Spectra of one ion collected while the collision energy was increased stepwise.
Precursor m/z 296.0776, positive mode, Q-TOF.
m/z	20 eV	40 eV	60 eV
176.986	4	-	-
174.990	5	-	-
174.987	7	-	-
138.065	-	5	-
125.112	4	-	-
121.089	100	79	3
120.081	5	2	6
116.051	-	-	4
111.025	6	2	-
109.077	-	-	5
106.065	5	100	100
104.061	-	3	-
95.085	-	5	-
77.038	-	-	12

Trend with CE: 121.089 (C8H11N+) dominant early, 106.065 (C7H8N+) dominant late.
1. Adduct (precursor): [M+H]+
2. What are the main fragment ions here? 121.089 C8H11N+; 106.065 C7H8N+; 77.038 C6H5+
3. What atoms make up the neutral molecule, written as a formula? C14H17NO2S2
4. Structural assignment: CCc1ccccc1NS(=O)(=O)c1cc(C)sc1C
